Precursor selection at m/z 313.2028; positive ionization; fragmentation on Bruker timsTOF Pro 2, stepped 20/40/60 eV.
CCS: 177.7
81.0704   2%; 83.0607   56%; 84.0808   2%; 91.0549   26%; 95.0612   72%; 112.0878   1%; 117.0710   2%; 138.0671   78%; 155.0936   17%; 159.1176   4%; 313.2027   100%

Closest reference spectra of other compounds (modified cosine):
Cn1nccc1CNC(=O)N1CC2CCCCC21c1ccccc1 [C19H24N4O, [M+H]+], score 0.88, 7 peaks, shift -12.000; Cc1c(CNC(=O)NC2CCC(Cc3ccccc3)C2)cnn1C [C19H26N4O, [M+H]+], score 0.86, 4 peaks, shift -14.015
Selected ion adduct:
[M+H]+
Calculate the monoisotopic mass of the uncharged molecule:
312.1950
Formula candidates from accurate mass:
C18H24N4O (+1.6 ppm), C14H29FO6 (+2.3 ppm), C18H32S2 (+3.1 ppm), C17H28O5 (+5.9 ppm); 20 CHNOPSFCl formulas within 10 ppm
Based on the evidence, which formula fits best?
C18H24N4O
What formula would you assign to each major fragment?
138.0671 C6H8N3O+, 95.0612 C5H7N2+, 83.0607 C4H7N2+
Characteristic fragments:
91.0549 = benzyl/tropylium
In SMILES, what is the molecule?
Cn1nccc1CNC(=O)NC1(Cc2ccccc2)CCCC1
